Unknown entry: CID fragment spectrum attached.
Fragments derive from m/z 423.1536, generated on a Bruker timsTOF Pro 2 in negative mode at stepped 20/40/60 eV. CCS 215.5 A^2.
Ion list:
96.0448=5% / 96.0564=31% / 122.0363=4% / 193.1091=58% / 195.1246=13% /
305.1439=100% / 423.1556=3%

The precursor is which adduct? [M-H]-. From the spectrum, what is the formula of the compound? C19H28N4O3S2. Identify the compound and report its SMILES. Cc1cc(NC(=O)CN(Cc2ccc(C)s2)C(C)C)n(C2CCS(=O)(=O)C2)n1.
